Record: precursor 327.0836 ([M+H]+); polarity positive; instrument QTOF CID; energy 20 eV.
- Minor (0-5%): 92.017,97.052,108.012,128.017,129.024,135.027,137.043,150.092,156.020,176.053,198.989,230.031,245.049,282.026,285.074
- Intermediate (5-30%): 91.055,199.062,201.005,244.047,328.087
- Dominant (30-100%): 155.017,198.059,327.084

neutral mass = 326.0759
precursor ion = C14H19N2O3S2+
formula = C14H18N2O3S2
groups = sulfonamide; thioether; benzene ring
smiles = Cc1cc(CSCc2cccc(S(=O)(=O)N(C)C)c2)no1
